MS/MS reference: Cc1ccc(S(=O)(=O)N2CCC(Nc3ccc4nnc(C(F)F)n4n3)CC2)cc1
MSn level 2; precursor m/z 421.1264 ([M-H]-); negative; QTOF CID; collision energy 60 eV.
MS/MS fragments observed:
91.0298/8
91.0559/31
107.0497/11
115.0293/9
116.0247/8
118.0413/9
137.0288/8
142.0408/27
149.0267/100 C6H2FN4-
155.0170/58 C7H7O2S-
156.0372/12
157.0324/10 C7H9O2S-
163.0440/11
164.0378/39 C6H3FN5-
169.0332/85 C6H3F2N4-
170.0277/23 C7H8NO2S-
183.0480/12 C9H11O2S-
184.0439/27 C6H4F2N5-
190.0534/94 C8H5FN5-
210.0595/93 C10H12NO2S-
CCS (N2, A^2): 200.8
